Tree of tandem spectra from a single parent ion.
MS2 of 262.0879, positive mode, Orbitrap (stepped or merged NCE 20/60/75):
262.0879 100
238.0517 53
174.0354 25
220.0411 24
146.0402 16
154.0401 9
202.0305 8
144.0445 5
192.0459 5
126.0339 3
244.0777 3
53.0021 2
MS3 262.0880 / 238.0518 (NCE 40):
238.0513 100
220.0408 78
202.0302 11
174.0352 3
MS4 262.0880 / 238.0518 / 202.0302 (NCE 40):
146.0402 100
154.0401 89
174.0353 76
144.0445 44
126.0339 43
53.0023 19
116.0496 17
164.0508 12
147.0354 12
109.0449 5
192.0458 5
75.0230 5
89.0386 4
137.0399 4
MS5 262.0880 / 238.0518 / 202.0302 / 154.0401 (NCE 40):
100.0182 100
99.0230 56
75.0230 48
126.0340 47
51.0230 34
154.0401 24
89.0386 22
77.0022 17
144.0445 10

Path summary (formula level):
C14H13FNO3+, minus FH5 gives C14H8NO3+, minus H4O2 gives C14H4NO+
Question: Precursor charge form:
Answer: [M+H]+
Question: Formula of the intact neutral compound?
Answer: C14H12FNO3
Question: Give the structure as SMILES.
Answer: CC1CCc2cc(F)cc3c(=O)c(C(=O)O)cn1c23
Question: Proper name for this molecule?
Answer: flumequine
